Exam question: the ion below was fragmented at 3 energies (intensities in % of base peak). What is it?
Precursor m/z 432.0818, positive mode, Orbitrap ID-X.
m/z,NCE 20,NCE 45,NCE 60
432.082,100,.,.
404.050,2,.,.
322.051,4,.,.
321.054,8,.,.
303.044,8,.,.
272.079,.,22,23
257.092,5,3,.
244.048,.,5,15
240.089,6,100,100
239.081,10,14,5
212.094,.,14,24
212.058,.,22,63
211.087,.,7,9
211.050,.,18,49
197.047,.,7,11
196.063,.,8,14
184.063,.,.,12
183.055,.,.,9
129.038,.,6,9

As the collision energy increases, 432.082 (C20H16F2N3O4S+) gives way to 240.089 (C14H12N2O2+) as the dominant ion.
{"adduct": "[M+H]+", "fragments": "240.089 C14H12N2O2+; 239.081 C14H11N2O2+; 212.094 C13H12N2O+; 212.058 C12H8N2O2+; 211.050 C12H7N2O2+; 197.047 C12H7NO2+", "formula": "C20H15F2N3O4S", "smiles": "CCN1C(=O)c2cc(S(=O)(=O)Nc3cc(F)ccc3F)ccc2Oc2cccnc21"}
